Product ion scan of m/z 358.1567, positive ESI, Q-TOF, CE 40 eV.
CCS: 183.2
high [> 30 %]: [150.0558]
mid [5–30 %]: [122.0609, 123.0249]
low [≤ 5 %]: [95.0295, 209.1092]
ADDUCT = [M+H]+
FORMULA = C19H20FN3O3
RDBE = 11
SMILES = CCc1c[nH]c(=O)c(C(=O)N2CCN(C(=O)c3ccc(F)cc3)CC2)c1
